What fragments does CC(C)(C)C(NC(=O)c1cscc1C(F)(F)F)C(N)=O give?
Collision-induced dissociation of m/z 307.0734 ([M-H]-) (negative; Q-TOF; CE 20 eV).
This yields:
low	80.9792 / 229.9979
mid	98.0119 / 150.9860
high	155.0823 / 307.0734
